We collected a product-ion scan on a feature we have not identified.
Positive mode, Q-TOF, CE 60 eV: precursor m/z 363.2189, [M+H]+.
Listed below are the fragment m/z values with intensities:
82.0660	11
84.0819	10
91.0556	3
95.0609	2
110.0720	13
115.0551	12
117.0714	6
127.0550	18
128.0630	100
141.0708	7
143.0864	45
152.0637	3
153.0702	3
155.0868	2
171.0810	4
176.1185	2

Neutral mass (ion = [M+H]+): 363.2189 - 1.0073 = 362.2116 Da.
Accurate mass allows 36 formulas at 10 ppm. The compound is C22H26N4O (+2.7 ppm, 12 rings plus double bonds).
Diagnostic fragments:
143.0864 C11H11+, loss of C11H16N4O
128.0630 C10H8+, loss of C12H19N4O
127.0550 C10H7+, loss of C12H20N4O
115.0551 C9H7+, loss of C13H20N4O
110.0720 C5H8N3+, loss of C17H19NO
84.0819 C5H10N+, loss of C17H17N3O; tetrahydropyridinium (piperidine type)
82.0660 C5H8N+, loss of C17H19N3O
Here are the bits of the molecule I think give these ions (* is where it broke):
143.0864 *C1CC12CCc1ccccc12
128.0630 *CC1(*)CCc2ccccc21
127.0550 *CC1(*)CCc2ccccc21
115.0551 *C1(*)CCc2ccccc21
The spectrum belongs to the C22H26N4O compound O=C(C1CC12CCc1ccccc12)N1CCC(n2ncc3c2CNC3)CC1.
